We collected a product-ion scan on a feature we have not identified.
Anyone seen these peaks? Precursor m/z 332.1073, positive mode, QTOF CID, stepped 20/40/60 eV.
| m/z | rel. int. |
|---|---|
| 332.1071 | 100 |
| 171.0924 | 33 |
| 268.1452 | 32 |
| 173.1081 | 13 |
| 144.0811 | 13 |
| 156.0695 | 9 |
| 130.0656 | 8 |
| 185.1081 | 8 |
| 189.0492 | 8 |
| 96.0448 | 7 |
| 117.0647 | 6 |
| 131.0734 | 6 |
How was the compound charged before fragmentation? [M+H]+
Assigned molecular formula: C16H17N3O3S
Groups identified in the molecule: benzene ring; imidazole
Translate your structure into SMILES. Cc1cc(CS(=O)(=O)c2nccn2-c2cccc(C)c2C)no1
